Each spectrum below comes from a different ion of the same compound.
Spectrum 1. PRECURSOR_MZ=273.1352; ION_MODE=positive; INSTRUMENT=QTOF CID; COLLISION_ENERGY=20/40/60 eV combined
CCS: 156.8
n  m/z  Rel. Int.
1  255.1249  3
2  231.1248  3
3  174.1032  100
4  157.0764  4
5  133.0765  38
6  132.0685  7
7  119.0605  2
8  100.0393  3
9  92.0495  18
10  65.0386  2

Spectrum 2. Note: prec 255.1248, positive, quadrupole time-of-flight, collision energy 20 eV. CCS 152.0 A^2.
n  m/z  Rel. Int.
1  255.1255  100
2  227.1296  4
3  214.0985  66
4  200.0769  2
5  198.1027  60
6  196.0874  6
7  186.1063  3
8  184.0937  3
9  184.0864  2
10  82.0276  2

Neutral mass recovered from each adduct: 272.1279 from 273.1352 as [M+H]+; 272.1281 from 255.1248 as [M+H-H2O]+.
Formula: C14H16N4O2
Fragments: from the [M+H]+ precursor, 174.1032 C10H12N3+; 157.0764 C10H9N2+; 133.0765 C8H9N2+; 132.0685 C8H8N2+; 92.0495 C6H6N+
Smiles: CC(=O)NCC(=O)Nc1ccccc1-n1nccc1C
Name: 2-acetamido-N-[2-(5-methyl-1H-pyrazol-1-yl)phenyl]acetamide
